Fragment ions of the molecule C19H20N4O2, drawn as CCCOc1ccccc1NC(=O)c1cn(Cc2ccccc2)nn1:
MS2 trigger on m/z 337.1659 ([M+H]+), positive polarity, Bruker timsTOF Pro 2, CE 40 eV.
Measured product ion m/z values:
91.0545	100	C7H7+
120.0449	8	C7H6NO+
130.0658	6	C9H8N+
176.0587	5
103.0544	4	C8H7+
158.0609	4	C10H8NO+
106.0653	3	C7H8N+
161.0716	3
120.0810	3	C8H10N+
149.0480	3
148.0634	3
134.0604	2	C8H8NO+
Ion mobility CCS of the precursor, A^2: 183.7
